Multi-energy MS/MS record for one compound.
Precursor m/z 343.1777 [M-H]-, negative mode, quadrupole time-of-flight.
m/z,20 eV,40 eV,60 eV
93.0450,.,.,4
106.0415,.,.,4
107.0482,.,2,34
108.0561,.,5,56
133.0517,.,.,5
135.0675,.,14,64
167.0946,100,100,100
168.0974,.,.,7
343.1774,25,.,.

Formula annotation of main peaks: 167.0946 C7H11N4O-; 135.0675 C6H7N4-; 108.0561 C5H6N3-. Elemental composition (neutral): C18H24N4O3. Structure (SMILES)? COC1CN(C(=O)Cc2cccc(OC(C)C)c2)CC1c1c[nH]nn1.
